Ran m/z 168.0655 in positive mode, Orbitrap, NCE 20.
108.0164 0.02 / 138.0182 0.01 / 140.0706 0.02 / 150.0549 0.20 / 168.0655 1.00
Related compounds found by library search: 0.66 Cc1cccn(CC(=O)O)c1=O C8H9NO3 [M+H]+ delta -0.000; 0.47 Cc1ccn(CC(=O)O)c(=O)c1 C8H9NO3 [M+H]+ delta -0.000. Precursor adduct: [M+H]+. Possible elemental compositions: C8H9NO3 (-0.1 ppm), C6H11F2NS (+1.2 ppm). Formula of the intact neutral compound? C8H9NO3. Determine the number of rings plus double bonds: 5. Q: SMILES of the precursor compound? CCc1c[nH]c(=O)c(C(=O)O)c1.
